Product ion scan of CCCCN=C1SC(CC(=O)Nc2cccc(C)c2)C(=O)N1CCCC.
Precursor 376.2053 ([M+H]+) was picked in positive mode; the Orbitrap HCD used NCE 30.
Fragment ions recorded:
# m/z (Th),I %,annotation
74.0959,34,C4H12N+
154.0856,20,C8H12NO2+
188.0713,20,C11H10NO2+
189.1414,92,C9H21N2S+
213.0690,100,C9H13N2O2S+
241.1363,94,C12H21N2OS+
269.1318,20,C13H21N2O2S+
376.2049,76,C20H30N3O2S+
